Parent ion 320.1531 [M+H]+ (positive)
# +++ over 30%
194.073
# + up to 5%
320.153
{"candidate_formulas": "C13H23FN3O3P (-0.9 ppm), C14H25NO5S (+1.5 ppm), C17H22ClN3O (+2.1 ppm); 17 CHNOPSFCl formulas within 5 ppm", "formula": "C17H22ClN3O", "fragments": "194.073 C11H13ClN+", "smiles": "CC(C)(C)c1nnc(CN2CCCC2c2ccccc2Cl)o1", "instrument": "Orbitrap ID-X", "collision_energy": "NCE 20"}
